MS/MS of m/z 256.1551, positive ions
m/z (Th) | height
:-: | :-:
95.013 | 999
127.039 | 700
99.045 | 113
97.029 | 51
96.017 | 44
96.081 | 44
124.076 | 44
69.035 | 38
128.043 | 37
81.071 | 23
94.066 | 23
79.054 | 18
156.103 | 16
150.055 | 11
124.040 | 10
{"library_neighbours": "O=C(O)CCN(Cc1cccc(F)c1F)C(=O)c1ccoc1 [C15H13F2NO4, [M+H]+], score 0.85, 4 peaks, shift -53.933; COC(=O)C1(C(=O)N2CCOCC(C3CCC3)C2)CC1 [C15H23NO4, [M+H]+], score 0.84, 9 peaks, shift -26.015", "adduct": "[M+H]+", "neutral_mass": "255.1471", "formula": "C13H21NO4", "fragments": "127.039 C6H7O3+; 99.045 C5H7O2+; 97.029 C5H5O2+; 96.081 C6H10N+; 95.013 C5H3O2+", "groups": "ester, amide, methoxy, piperidine", "smiles": "C1CC(C)C(OC)CN1C(=O)C1(C(=O)OC)CC1", "instrument": "Bruker timsTOF Pro 2", "collision_energy": "40 eV", "ccs": "155.6"}
